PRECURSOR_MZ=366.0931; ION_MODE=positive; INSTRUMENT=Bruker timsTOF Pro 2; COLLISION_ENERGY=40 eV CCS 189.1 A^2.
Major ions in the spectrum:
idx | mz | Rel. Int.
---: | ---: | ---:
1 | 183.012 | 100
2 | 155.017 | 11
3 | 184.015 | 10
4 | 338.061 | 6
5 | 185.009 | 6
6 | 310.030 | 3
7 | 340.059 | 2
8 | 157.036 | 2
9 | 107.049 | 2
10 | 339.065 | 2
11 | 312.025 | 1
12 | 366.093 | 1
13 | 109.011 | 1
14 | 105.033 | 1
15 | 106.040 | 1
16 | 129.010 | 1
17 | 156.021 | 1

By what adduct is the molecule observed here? [M+H]+
Possible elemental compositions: C15H21ClFNO4S (-1.5 ppm), C18H20ClNO3S (+1.6 ppm), C22H11F4N (+8.4 ppm); 122 CHNOPSFCl formulas within 10 ppm
So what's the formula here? C18H20ClNO3S
Main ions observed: 338.061 C16H17ClNO3S+; 310.030 C14H13ClNO3S+; 183.012 C8H7O3S+; 155.017 C7H7O2S+
Losses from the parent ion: C2H4 (ethylene) to 338.061
Structure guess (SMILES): CCc1ccc(Cl)c(CC)c1NC(=O)c1cccc(S(C)(=O)=O)c1
